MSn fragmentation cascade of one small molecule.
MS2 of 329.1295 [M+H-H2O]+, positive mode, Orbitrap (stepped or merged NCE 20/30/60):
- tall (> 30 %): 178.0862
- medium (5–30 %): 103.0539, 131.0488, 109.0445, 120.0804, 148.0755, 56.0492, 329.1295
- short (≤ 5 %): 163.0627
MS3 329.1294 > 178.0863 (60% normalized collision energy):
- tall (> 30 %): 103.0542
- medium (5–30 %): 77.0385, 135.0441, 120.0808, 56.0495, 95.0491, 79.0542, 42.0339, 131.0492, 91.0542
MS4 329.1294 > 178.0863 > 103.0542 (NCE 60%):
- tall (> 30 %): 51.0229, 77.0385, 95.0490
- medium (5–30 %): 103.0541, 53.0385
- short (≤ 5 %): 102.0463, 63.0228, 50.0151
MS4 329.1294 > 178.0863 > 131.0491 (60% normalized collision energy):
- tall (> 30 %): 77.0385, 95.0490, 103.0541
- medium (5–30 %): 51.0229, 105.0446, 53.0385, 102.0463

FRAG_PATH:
C18H18FN2O3+ -(C8H6FNO)-> C10H12NO2+ -(C2H5NO2)-> C8H7+
C18H18FN2O3+ -(C8H6FNO)-> C10H12NO2+ -(CH5NO)-> C9H7O+
{"formula": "C18H19FN2O4", "smiles": "CC(O)(CNC(=O)NCc1ccc(F)cc1)c1ccc2c(c1)OCO2"}
